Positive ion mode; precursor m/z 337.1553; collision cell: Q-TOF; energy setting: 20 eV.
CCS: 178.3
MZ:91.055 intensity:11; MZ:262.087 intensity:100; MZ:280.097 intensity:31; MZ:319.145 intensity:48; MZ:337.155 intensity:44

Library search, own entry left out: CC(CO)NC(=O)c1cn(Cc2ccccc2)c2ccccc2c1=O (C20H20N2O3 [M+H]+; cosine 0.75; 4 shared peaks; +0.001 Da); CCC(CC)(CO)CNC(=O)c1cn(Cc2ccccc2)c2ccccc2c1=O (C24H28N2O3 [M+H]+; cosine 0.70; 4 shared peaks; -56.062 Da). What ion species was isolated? [M+H]+. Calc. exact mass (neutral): 336.1474. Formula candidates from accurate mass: C13H20N8OS (-0.2 ppm), C20H20N2O3 (+1.9 ppm), C15H29ClN2S2 (+5.8 ppm), C17H24N2O3S (-8.2 ppm), C11H23F3N2O6 (-8.3 ppm); 52 CHNOPSFCl formulas within 10 ppm. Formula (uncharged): C20H20N2O3. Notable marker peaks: 91.055 = benzyl/tropylium. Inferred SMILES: c12ccccc1c(=O)c(C(=O)NCC(C)O)cn2Cc1ccccc1.
